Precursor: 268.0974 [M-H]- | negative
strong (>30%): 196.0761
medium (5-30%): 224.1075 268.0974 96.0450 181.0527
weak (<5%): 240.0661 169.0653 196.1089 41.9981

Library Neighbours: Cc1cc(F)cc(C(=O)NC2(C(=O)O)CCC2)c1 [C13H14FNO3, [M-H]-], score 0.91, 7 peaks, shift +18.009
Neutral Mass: 269.1052
Formula: C16H15NO3
Smiles: O=C(NC1(C(=O)O)CCC1)c1ccc2ccccc2c1
Instrument: Orbitrap ID-X
Collision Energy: NCE 30%
